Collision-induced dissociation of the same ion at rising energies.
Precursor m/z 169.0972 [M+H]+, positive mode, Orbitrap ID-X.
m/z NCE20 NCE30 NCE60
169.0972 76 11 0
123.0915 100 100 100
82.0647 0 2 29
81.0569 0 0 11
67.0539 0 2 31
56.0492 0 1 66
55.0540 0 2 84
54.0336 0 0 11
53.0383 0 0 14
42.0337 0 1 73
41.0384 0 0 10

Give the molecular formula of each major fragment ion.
123.0915 C7H11N2+
What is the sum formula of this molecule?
C8H12N2O2
Tentative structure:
Cc1nn(CC(=O)O)c(C)c1C
